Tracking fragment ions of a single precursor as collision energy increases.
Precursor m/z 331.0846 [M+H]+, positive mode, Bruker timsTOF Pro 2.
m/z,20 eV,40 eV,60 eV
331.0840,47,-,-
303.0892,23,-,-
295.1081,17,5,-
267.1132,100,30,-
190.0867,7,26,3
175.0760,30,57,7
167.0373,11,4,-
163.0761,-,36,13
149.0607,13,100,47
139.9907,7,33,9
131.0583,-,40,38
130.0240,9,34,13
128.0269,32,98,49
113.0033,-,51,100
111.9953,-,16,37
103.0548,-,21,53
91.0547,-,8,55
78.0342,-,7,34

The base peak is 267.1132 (C16H15N2O2+) when the collision energy is low and 113.0033 (C8HO+) when it is high.
Fragments: 303.0892 C16H16ClN2O2+; 295.1081 C17H15N2O3+; 267.1132 C16H15N2O2+; 190.0867 C11H12NO2+; 175.0760 C11H11O2+; 167.0373 C8H8ClN2+; 163.0761 C10H11O2+; 149.0607 C9H9O2+
Formula: C17H15ClN2O3
Name: 3-chloro-N-[2-(2,3-dihydro-1,4-benzodioxin-6-yl)cyclopropyl]pyridine-4-carboxamide
Smiles: O=C(NC1CC1c1ccc2c(c1)OCCO2)c1ccncc1Cl
